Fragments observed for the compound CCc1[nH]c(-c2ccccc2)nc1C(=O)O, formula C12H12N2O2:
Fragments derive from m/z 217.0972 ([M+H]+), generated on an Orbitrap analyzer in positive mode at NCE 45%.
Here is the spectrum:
91.054 / 53; 105.069 / 24; 117.057 / 51; 130.065 / 41; 131.073 / 100; 132.080 / 90; 133.075 / 28; 144.080 / 70; 146.096 / 28; 156.067 / 40; 158.083 / 30; 171.091 / 59; 173.107 / 87; 199.086 / 25; 217.097 / 59
